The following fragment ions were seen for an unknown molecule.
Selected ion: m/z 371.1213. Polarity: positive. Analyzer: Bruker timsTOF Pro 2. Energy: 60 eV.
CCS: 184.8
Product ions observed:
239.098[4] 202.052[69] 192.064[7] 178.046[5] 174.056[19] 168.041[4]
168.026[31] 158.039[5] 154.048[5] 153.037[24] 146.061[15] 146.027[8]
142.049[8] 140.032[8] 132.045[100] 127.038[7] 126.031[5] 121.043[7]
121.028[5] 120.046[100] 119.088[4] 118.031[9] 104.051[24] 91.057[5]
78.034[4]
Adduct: [M+H]+
Formula: C20H16F2N2O3
Name: 1-[4-(6,8-difluoro-1,2,3,4-tetrahydroquinoline-1-carbonyl)phenyl]pyrrolidine-2,5-dione
Smiles: O=C(c1ccc(N2C(=O)CCC2=O)cc1)N1CCCc2cc(F)cc(F)c21
